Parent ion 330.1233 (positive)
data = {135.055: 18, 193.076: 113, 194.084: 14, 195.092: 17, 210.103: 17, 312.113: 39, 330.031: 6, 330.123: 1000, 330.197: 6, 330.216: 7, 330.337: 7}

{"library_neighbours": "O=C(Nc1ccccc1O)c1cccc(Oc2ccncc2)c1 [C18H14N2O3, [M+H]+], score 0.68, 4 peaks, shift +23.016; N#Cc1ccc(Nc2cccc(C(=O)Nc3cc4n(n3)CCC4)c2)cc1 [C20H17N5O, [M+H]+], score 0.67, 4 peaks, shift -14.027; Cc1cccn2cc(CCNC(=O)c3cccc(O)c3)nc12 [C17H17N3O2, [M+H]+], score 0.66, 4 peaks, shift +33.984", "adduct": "[M+H]+", "candidate_formulas": "C20H15N3O2 (-1.2 ppm), C15H16ClN7 (+1.4 ppm), C11H17FN7O2P (-1.6 ppm), C13H15N9S (-3.3 ppm); 30 CHNOPSFCl formulas within 5 ppm", "formula": "C20H15N3O2", "smiles": "O=C(NNc1c2ccccc2nc2ccccc12)c1ccc(O)cc1", "instrument": "Orbitrap ID-X", "collision_energy": "NCE 20%"}
